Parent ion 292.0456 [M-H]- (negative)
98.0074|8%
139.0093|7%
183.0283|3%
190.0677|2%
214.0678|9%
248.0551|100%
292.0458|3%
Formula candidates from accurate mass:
C14H12FNO3S (+2.3 ppm), C14H7N5O3 (-6.9 ppm), C6H11ClF3N5O3 (+9.0 ppm); 49 CHNOPSFCl formulas within 10 ppm
Which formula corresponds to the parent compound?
C14H12FNO3S
Formula, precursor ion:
C14H11FNO3S-
Annotate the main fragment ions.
248.0551 C13H11FNOS-; 139.0093 C6H5NOS-; 98.0074 C4H4NS-
Neutral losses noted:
CO2 (carbon dioxide) to 248.0551
Resolved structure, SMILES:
O=C(CCc1ccc(F)cc1)Nc1cc(C(=O)O)cs1
Name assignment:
5-[3-(4-fluorophenyl)propanamido]thiophene-3-carboxylic acid
Which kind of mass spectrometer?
Bruker timsTOF Pro 2
Collision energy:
20 eV
Collision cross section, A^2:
167.3
